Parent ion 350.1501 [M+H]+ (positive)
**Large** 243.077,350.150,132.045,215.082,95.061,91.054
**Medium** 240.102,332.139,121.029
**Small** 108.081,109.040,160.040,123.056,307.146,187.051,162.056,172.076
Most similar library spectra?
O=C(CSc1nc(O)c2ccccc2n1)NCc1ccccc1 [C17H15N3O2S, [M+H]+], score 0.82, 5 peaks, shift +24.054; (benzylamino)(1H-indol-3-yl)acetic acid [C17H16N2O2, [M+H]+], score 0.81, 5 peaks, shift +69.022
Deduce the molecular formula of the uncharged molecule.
C20H19N3O3
Output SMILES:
O=C(NCc1ccccc1)c1ccccc1OCc1nc(C2CC2)no1
Exam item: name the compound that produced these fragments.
N-benzyl-2-[(3-cyclopropyl-1,2,4-oxadiazol-5-yl)methoxy]benzamide
Which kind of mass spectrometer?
Bruker timsTOF Pro 2
Collision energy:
20 eV
Collision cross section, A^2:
184.8
